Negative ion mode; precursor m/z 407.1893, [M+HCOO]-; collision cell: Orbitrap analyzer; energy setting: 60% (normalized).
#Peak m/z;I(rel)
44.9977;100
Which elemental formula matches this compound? C19H24F2N4O. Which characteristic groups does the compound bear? amide; benzene ring; piperidine; aryl fluoride. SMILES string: CCCC(C)NC(=O)C1CCCN(c2cnc3cc(F)c(F)cc3n2)C1.
